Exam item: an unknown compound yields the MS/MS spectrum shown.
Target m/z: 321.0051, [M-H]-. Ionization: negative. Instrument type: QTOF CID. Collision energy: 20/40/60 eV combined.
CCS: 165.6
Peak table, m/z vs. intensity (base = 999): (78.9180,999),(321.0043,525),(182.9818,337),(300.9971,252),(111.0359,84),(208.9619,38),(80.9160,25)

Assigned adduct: [M-H]-. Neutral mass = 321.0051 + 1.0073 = 322.0124 Da.
The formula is C14H12BrFN2O (+2.1 ppm, RDBE 9).
Here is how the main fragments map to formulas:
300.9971 C14H10BrN2O-, loss of hydrogen fluoride (FH)
208.9619 C9H6BrO-, loss of C5H5FN2
182.9818 C8H8Br-, loss of C6H3FN2O
111.0359 C5H4FN2-, loss of C9H7BrO
78.9180 Br-, loss of C14H11FN2O; bromide
Best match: 2-(4-bromo-2-methylphenyl)-N-(3-fluoropyridin-4-yl)acetamide (C14H12BrFN2O), SMILES Cc1cc(Br)ccc1CC(=O)Nc1ccncc1F
